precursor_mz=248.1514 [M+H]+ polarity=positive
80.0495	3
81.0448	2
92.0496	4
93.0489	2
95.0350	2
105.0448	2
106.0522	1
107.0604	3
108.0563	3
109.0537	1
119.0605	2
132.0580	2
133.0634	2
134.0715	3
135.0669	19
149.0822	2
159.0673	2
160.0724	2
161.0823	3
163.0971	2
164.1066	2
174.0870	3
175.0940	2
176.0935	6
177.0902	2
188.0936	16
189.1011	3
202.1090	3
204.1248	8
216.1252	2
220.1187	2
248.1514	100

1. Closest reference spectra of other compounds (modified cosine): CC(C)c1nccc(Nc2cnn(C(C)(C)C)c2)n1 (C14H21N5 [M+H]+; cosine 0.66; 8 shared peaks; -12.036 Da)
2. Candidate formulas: C12H17N5O (+3.3 ppm), C11H22ClN3O (-4.1 ppm), C11H21NO5 (+8.7 ppm); 7 CHNOPSFCl formulas within 10 ppm
3. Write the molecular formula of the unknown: C12H17N5O
4. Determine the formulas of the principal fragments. 204.1248 C10H14N5+; 202.1090 C10H12N5+; 188.0936 C9H10N5+; 176.0935 C8H10N5+; 161.0823 C8H9N4+
5. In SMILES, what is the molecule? CCN(CCO)c1cc(C2CC2)nc2ncnn12
6. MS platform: Bruker timsTOF Pro 2
7. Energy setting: stepped 20/40/60 eV
8. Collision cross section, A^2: 156.8
